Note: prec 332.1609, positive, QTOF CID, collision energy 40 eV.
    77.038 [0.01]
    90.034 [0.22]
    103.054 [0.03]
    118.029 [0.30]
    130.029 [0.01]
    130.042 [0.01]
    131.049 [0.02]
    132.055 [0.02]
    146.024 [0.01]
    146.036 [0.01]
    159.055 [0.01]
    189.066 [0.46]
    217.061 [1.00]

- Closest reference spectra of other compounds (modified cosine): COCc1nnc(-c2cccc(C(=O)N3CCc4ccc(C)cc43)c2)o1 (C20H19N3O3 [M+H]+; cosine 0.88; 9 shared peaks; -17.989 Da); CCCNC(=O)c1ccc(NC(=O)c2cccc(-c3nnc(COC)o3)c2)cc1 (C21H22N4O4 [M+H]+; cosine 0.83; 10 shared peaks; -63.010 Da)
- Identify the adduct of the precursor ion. [M+H]+
- Monoisotopic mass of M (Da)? 331.1532
- Formula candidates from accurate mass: C10H21N9O2S (-0.8 ppm), C17H21N3O4 (+1.3 ppm), C13H28F2NO2PS (-3.1 ppm); 44 CHNOPSFCl formulas within 10 ppm
- What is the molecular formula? C17H21N3O4
- Report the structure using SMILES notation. COCc1nnc(-c2cccc(C(=O)N3CCOCC(C)C3)c2)o1
